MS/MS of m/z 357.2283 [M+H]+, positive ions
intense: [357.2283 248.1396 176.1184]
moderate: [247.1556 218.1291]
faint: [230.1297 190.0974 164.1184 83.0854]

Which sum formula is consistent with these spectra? C20H28N4O2. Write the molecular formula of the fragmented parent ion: C20H29N4O2+. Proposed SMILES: O=C(C1CN(C(=O)C2CCCCC2)C1)N1CCC(c2ccncn2)CC1. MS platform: Orbitrap ID-X. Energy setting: NCE 20.
